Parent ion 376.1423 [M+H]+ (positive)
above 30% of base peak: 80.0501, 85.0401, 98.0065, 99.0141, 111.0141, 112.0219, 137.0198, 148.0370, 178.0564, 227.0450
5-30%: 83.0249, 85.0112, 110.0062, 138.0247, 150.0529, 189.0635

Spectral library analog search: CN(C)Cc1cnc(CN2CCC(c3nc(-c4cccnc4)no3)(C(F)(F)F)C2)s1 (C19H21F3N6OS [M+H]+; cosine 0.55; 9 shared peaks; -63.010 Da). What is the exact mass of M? 375.1341. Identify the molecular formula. C15H20F3N5OS. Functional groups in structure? tertiary amine, pyrrolidine, thiazole, trifluoromethyl. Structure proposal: Cc1noc(C2(C(F)(F)F)CCN(Cc3ncc(CN(C)C)s3)C2)n1. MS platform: Bruker timsTOF Pro 2. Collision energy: 60 eV. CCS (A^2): 175.2.
